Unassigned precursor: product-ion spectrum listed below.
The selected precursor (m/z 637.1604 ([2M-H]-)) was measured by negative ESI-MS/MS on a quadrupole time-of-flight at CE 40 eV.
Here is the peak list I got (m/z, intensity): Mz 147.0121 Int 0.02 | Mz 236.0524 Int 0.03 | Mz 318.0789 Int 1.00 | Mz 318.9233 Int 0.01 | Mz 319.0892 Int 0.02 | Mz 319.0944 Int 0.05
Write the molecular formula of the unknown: C14H16F3NO2S
Can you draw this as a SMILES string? CCSC1CCC(NC(=O)c2cc(F)c(F)c(O)c2F)C1
